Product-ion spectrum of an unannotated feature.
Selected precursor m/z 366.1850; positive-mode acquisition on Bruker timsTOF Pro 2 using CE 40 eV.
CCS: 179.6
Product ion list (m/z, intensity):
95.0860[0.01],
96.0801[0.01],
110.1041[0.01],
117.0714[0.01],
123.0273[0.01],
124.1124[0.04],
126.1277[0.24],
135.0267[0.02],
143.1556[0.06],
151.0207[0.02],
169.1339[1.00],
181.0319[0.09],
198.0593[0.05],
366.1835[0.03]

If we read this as [M+H]+, the neutral should be 366.1850 - 1.0073 = 365.1777 Da.
Of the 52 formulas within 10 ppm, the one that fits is C18H27N3O3S (+1.1 ppm, RDBE 7).
Major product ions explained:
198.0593 C9H12NO2S+, loss of C9H16N2O
181.0319 C9H9O2S+, loss of C9H19N3O
169.1339 C9H17N2O+, loss of C9H11NO2S
143.1556 C8H19N2+, loss of C10H9NO3S
126.1277 C8H16N+, loss of C10H12N2O3S
124.1124 C8H14N+, loss of C10H14N2O3S
Pieces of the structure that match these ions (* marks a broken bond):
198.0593 *NCC1CS(=O)(=O)c2ccccc21
181.0319 *CC1CS(=O)(=O)c2ccccc21
169.1339 *C(=O)NCC1CCCCN(C)C1
143.1556 *NCC1CCCCN(C)C1
Formula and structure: C18H27N3O3S; CN1CCCCC(CNC(=O)NCC2CS(=O)(=O)c3ccccc32)C1
